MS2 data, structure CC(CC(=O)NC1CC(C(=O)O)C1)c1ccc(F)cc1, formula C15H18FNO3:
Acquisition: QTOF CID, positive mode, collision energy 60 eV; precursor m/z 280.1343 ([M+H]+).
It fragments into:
tall:
103.0549 123.0611
medium:
77.0393 98.0608 102.0469 109.0455
short:
95.0302 97.0455 101.0404 121.0459
Ion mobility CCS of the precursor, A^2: 164.7
